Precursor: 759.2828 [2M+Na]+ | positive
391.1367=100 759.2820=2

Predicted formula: C17H19F3N4O2. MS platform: Bruker timsTOF Pro 2. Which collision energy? 20 eV. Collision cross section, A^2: 258.1.
